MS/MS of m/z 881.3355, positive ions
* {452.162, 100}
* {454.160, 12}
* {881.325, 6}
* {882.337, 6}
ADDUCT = [2M+Na]+
FORMULA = C22H27N3O4S
RDBE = 11
INSTRUMENT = Bruker timsTOF Pro 2
COLLISION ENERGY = 20 eV
CCS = 280.2
